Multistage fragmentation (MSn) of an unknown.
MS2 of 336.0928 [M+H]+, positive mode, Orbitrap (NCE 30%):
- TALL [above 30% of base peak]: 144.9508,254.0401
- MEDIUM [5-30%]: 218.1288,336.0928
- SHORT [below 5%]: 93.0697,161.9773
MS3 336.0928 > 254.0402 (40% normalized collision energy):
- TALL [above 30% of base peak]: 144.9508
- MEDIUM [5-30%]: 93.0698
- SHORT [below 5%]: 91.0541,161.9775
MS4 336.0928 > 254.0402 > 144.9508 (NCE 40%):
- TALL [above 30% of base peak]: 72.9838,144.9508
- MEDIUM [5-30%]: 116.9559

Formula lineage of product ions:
C16H19ClN3OS+ -(C4H6N2)-> C12H13ClNOS+ -(C7H11N)-> C5H2ClOS+
formula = C16H18ClN3OS
smiles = Cc1cnn(C2CC3CCC(C2)N3C(=O)c2ccc(Cl)s2)c1
